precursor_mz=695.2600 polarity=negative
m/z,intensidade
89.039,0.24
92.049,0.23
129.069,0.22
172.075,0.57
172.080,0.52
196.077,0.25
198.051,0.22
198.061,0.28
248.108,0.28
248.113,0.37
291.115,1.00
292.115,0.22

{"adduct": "[2M-H]-", "neutral_mass": "348.1335", "formula": "C18H16N6O2", "smiles": "c1(C(=O)NC2CCN(c3ccccc3)C2=O)ccc(-c2nnn[nH]2)cc1", "instrument": "Bruker timsTOF Pro 2", "collision_energy": "60 eV", "ccs": "259.9"}
